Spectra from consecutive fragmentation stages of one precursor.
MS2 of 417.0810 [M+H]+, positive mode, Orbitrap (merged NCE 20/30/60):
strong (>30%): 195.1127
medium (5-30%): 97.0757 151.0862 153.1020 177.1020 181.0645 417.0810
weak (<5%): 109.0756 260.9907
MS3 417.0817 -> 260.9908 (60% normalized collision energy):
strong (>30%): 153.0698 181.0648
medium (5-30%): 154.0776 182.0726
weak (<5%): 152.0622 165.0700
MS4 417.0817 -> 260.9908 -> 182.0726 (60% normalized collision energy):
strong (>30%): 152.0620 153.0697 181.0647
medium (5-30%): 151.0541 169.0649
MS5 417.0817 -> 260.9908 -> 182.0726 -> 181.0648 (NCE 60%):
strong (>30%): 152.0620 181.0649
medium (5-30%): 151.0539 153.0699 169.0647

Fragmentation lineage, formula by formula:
C20H22BrN2O3+ -(C7H12N2O2)-> C13H10BrO+ -(Br)-> C13H10O+ -(H)-> C13H9O+
Chemical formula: C20H21BrN2O3. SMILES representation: Cc1c(C(C)=O)c(C)nn1CC(O)COc1ccc2cc(Br)ccc2c1.
